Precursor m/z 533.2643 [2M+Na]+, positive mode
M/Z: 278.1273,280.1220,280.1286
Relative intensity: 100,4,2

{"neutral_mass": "255.1372", "formula": "C15H17N3O", "fragments": "278.1273 C15H17N3NaO+", "instrument": "Bruker timsTOF Pro 2", "collision_energy": "20 eV", "ccs": "246.3"}
